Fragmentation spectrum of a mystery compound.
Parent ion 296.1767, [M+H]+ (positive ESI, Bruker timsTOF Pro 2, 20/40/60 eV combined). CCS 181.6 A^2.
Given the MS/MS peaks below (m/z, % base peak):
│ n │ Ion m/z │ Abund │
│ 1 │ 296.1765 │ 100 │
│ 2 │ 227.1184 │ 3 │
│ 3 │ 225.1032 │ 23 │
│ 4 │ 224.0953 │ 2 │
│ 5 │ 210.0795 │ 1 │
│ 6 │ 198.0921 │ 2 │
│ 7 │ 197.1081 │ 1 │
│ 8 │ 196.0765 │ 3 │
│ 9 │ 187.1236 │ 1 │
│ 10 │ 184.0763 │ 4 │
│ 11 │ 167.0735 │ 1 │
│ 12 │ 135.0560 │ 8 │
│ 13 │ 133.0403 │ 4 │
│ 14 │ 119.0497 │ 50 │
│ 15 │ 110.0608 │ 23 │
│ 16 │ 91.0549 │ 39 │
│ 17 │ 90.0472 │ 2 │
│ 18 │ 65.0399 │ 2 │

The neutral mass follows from [M+H]+ as 296.1767 - 1.0073 = 295.1694 Da.
Q: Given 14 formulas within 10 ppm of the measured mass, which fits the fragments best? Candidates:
C15H22FN3O2 -0.6 ppm, 76%
C16H26NO2P -2.3 ppm, 68%
C17H26ClNO -2.9 ppm, 68%
C18H21N3O +3.3 ppm, 99%
C15H25N3OS -8.2 ppm, 75%
Highest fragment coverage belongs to C18H21N3O, which deviates by +3.3 ppm and has RDBE 10.
Going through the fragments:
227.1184 C14H15N2O+, loss of C4H7N
225.1032 C14H13N2O+, loss of pyrrolidine (C4H9N)
184.0763 C12H10NO+, loss of C6H12N2
135.0560 C7H7N2O+, loss of C11H15N
133.0403 C7H5N2O+, loss of C11H17N
119.0497 C8H7O+, loss of C10H15N3
91.0549 C7H7+, loss of C11H15N3O; benzyl/tropylium
For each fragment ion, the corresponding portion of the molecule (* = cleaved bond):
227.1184 *Cc1cccc(C(=O)Nc2ccnc(C)c2)c1
225.1032 *Cc1cccc(C(=O)Nc2ccnc(C)c2)c1
135.0560 *C(=O)Nc1ccnc(C)c1
133.0403 *C(=O)Nc1ccnc(C)c1
The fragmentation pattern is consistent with Cc1cc(NC(=O)c2cccc(CN3CCCC3)c2)ccn1, formula C18H21N3O.
